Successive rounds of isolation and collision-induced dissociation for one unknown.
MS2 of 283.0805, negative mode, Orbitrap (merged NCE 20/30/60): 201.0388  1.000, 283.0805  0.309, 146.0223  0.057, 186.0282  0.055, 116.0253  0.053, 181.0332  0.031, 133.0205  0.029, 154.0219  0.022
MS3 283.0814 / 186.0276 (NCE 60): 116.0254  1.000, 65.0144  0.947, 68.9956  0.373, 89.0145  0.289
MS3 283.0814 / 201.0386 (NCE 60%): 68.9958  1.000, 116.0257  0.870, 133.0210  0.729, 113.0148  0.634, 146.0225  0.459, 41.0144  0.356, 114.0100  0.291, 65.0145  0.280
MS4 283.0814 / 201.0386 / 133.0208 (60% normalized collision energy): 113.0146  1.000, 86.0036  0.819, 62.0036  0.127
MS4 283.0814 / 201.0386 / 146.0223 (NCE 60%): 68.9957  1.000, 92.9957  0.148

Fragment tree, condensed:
C12H10F3N4O-, minus C5H7NO gives C7H3F3N3-
C12H10F3N4O-, minus C5H6O gives C7H4F3N4-, minus CHN3 gives C6H3F3N-
- How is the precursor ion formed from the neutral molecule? [M-H]-
- Neutral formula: C12H11F3N4O
- Molecular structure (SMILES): CC1CC1C(=O)Nc1n[nH]c2nc(C(F)(F)F)ccc12
